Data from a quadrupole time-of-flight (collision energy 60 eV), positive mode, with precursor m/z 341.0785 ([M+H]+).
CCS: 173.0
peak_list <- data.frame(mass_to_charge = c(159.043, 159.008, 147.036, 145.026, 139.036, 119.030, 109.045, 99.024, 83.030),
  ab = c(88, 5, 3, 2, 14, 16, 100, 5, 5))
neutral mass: 340.0705
precursor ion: C12H16F3N2O4S+
formula: C12H15F3N2O4S
rdbe: 5
smiles: c1(S(=O)(=O)NC(CO)C(=O)NC)ccc(C(F)(F)F)cc1C
